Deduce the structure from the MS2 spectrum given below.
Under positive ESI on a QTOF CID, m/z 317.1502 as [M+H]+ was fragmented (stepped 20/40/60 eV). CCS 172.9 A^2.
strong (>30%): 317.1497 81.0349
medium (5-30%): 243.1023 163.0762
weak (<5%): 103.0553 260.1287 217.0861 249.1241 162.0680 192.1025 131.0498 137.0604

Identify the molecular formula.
C17H20N2O4
Identified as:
3-[(furan-2-yl)methyl]-1-(8-methoxy-3,4-dihydro-2H-1-benzopyran-3-yl)-3-methylurea
Output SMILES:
COc1cccc2c1OCC(NC(=O)N(C)Cc1ccco1)C2
